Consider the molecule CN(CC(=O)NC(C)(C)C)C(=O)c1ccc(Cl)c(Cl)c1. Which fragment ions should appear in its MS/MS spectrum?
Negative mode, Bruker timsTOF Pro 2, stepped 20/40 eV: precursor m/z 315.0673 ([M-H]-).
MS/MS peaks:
180.022=9.4 C9H7ClNO-
200.976=43.3
200.983=9.5
206.005=3.0
215.998=100.0 C9H8Cl2NO-
216.007=14.0
Ion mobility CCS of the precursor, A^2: 172.4
